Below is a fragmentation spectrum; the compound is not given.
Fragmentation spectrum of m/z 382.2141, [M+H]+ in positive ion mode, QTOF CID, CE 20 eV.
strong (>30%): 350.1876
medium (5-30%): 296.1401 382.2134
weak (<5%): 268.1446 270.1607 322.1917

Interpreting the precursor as [M+H]+ gives M = 382.2141 - 1.0073, i.e. 381.2068 Da.
Taking C22H27N3O3 from the 51 candidates at 10 ppm (+4.1 ppm error, RDBE 11).
The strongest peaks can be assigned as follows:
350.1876 C21H24N3O2+, loss of methanol (CH4O)
296.1401 C17H18N3O2+, loss of C5H10O
Structure: COc1ccc(-c2ccnc(C3CCN(C(=O)C(OC)C4CC4)CC3)n2)cc1 (C22H27N3O3).
WARNING: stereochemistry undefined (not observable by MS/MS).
